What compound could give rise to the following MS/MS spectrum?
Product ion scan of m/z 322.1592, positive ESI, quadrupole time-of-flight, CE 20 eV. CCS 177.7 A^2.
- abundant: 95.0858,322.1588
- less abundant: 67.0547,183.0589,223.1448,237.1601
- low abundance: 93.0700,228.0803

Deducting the [M+H]+ adduct from the precursor gives 322.1592 - 1.0073 = 321.1519 Da.
10 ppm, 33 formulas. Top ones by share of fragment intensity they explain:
C9H23N9S2 +0.4 ppm, 100%
C16H23N3O2S +2.6 ppm, 100%
C11H24ClN7S +5.2 ppm, 100%
Fragments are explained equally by C16H23N3O2S and C9H23N9S2; identified formula C16H23N3O2S (+2.6 ppm, RDBE 7).
Proposed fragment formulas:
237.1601 C13H21N2O2+, loss of C3H3NS
228.0803 C9H14N3O2S+, loss of C7H10
223.1448 C12H19N2O2+, loss of C4H5NS
183.0589 C8H11N2OS+, loss of C8H13NO
95.0858 C7H11+, loss of C9H13N3O2S
93.0700 C7H9+, loss of C9H15N3O2S
67.0547 C5H7+, loss of C11H17N3O2S
Pieces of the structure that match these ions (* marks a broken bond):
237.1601 *C1CN(CC(=O)NC(C2CC2)C2CC2)CCO1
228.0803 *NC(=O)CN1CCOC(c2nccs2)C1
223.1448 *CN(CCO*)CC(=O)NC(C1CC1)C1CC1
183.0589 *CN1CCOC(c2nccs2)C1
Identity: N-(dicyclopropylmethyl)-2-[2-(1,3-thiazol-2-yl)morpholin-4-yl]acetamide, C16H23N3O2S, structure N1(CC(=O)NC(C2CC2)C2CC2)CCOC(c2nccs2)C1.
